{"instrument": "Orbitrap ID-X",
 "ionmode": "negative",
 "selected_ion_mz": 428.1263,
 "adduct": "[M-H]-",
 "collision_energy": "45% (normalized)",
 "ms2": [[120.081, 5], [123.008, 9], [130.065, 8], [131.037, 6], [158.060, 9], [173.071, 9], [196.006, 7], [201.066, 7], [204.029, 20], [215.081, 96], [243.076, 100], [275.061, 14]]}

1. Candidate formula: C21H23N3O5S
2. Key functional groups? amide; methoxy; aniline nitrogen; sulfonamide; benzene ring
3. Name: N-(4-{4-METHOXY-3-[METHYL(4-METHYLPHENYL)SULFAMOYL]PHENYL}-3-METHYL-1,2-OXAZOL-5-YL)ACETAMIDE
4. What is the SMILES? COc1ccc(-c2c(C)noc2NC(C)=O)cc1S(=O)(=O)N(C)c1ccc(C)cc1
